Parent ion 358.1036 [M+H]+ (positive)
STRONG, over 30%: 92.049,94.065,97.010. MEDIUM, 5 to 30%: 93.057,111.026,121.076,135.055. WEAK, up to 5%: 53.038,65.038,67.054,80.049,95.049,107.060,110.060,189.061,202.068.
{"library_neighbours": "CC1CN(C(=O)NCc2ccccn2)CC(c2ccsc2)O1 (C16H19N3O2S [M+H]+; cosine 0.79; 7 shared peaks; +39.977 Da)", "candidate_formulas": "C15H17F2N3O3S (+1.3 ppm), C18H19N3OS2 (-1.8 ppm), C14H16FN3O7 (-2.5 ppm), C12H21ClF5NOS (+3.0 ppm), C11H16N7O5P (+3.6 ppm); 53 CHNOPSFCl formulas within 5 ppm", "formula": "C18H19N3OS2", "precursor_ion": "C18H20N3OS2+", "groups": "urea, pyridine, thiophene", "smiles": "O=C(NCc1cccs1)N(CCc1cccs1)Cc1cccnc1", "instrument": "Orbitrap ID-X", "collision_energy": "NCE 60%"}
